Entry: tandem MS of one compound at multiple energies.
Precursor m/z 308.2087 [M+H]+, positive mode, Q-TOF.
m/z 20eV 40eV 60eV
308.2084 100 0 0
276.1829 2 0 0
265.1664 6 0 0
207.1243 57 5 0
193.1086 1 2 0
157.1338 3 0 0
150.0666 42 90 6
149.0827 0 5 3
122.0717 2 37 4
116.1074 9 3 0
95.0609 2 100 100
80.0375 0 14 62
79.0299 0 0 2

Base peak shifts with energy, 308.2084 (C15H26N5O2+) first, then 95.0609 (C5H7N2+) at the top of the ramp.
1. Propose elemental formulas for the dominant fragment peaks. 207.1243 C10H15N4O+; 150.0666 C7H8N3O+; 122.0717 C6H8N3+; 95.0609 C5H7N2+; 80.0375 C4H4N2+
2. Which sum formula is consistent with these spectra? C15H25N5O2
3. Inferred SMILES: COCCN1CCCN(C(=O)c2cnc(N(C)C)cn2)CC1
4. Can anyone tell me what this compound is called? 5-[4-(2-methoxyethyl)-1,4-diazepane-1-carbonyl]-N,N-dimethylpyrazin-2-amine
